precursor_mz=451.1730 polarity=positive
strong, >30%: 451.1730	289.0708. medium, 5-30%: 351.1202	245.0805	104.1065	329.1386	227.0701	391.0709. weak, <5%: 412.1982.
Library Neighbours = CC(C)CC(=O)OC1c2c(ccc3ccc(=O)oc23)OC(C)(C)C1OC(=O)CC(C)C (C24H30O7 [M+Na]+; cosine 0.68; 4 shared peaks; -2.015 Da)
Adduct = [M+Na]+
Neutral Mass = 428.1835
Formula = C24H28O7
Precursor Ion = C24H28NaO7+
Fragments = 351.1202 C19H20NaO5+, 329.1386 C19H21O5+, 289.0708 C15H13O6+, 245.0805 C14H13O4+, 227.0701 C14H11O3+
Class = Phenylpropanoids and polyketides > Coumarins and derivatives > Pyranocoumarins
Smiles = CC(C)=CC(=O)OC1c2c(ccc3ccc(=O)oc23)OC(C)(C)C1OC(=O)CC(C)C
Name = [8,8-dimethyl-10-(3-methylbut-2-enoyloxy)-2-oxo-9,10-dihydropyrano[2,3-f]chromen-9-yl] 3-methylbutanoate
Reported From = Glehnia littoralis
Instrument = Orbitrap ID-X
Collision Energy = 20% (normalized)
